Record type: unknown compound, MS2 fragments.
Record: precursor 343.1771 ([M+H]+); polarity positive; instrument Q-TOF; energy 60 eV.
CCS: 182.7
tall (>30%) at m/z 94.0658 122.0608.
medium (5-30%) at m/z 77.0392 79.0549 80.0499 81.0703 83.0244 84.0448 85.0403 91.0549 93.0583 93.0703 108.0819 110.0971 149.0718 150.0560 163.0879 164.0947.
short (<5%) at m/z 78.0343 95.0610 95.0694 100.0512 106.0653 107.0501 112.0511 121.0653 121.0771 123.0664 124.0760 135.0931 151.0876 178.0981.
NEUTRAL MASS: 342.1692
PRECURSOR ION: C18H23N4O3+
FRAGMENTS: 122.0608 C7H8NO+; 94.0658 C6H8N+; 93.0703 C7H9+; 91.0549 C7H7+; 83.0244 C3H3N2O+
FORMULA: C18H22N4O3
RDBE: 10
GROUPS: amide; pyrrolidine
SMILES: Cc1nnc(C23CCCC2CN(C(=O)c2oc(C4CC4)nc2C)C3)o1
